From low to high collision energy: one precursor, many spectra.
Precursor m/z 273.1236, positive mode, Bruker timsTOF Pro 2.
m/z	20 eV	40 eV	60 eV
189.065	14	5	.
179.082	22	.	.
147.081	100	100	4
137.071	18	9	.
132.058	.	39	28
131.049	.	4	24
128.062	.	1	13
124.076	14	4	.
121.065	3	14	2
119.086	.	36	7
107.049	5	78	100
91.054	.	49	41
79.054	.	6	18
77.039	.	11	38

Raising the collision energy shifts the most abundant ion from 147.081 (C10H11O+) to 107.049 (C7H7O+).
1. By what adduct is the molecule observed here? [M+H]+
2. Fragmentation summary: 179.082 C9H11N2O2+, 147.081 C10H11O+, 137.071 C7H9N2O+, 132.058 C9H8O+, 131.049 C9H7O+, 128.062 C10H8+, 121.065 C8H9O+, 119.086 C9H11+
3. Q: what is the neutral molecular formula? C15H16N2O3
4. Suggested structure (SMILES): O=C(CC(c1ccc(O)cc1)C1CC1)Nc1cnoc1
